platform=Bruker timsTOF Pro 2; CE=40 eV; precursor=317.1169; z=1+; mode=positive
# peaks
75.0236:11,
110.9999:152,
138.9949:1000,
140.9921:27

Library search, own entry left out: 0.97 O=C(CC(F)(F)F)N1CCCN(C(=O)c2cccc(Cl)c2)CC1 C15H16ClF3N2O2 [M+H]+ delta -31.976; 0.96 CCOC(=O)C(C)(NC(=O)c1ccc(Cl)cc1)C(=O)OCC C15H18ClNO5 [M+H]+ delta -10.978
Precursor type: [M+H]+
How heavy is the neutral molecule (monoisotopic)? 316.1091
Identify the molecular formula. C16H17ClN4O
Peak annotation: 138.9949 C7H4ClO+; 110.9999 C6H4Cl+
Resolved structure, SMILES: O=C(c1ccccc1Cl)N1CCCN(c2cnccn2)CC1
